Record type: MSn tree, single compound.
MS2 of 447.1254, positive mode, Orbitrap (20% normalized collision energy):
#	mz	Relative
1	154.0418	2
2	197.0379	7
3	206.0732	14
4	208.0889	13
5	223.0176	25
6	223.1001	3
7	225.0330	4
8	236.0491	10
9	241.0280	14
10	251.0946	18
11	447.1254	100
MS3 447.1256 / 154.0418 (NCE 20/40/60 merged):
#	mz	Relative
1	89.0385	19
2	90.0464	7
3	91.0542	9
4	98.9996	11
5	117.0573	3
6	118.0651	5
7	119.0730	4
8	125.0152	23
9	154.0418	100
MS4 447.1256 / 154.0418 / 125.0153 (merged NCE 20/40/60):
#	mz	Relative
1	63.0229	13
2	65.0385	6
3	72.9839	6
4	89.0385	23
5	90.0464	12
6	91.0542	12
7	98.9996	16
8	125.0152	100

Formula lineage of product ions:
C21H24ClN4O3S+, minus C13H15N3O3S gives C8H9ClN+, minus CH3N gives C7H6Cl+
What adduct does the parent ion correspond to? [M+H]+
Write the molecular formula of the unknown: C21H23ClN4O3S
What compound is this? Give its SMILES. C1CC(CNC(=O)c2nc(S(C)(=O)=O)n3ccccc23)CN1c1cc(Cl)ccc1C
